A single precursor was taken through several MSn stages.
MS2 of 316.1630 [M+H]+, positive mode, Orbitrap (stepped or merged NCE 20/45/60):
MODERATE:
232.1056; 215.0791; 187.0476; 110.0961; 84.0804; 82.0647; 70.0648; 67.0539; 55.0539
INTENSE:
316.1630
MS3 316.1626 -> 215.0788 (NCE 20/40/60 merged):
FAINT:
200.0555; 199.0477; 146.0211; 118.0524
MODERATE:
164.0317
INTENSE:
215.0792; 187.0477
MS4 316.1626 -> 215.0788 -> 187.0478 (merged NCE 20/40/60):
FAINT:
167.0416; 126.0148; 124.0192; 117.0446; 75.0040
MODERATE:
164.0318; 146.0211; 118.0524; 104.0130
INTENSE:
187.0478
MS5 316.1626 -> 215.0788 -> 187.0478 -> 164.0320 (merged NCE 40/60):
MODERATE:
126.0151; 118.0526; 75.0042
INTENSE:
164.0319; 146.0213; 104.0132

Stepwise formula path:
C15H21F3N3O+ -(C5H11NO)-> C10H10F3N2+ -(C2H4)-> C8H6F3N2+
Formula: C15H20F3N3O
Name: N-[1-(oxan-4-yl)pyrrolidin-3-yl]-4-(trifluoromethyl)pyridin-2-amine
Smiles: FC(F)(F)c1ccnc(NC2CCN(C3CCOCC3)C2)c1
